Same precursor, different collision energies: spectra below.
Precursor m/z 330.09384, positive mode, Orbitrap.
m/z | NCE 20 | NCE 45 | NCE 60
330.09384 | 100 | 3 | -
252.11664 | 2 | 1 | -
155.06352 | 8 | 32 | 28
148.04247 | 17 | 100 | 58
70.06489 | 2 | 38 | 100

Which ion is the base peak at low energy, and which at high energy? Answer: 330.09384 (C13H20N3O3S2+) and 70.06489 (C4H8N+), respectively.
{"adduct": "[M+H]+", "formula": "C13H19N3O3S2", "smiles": "CS(=O)(=O)N1CCCC1C(=O)Nc1nc2c(s1)CCCC2"}
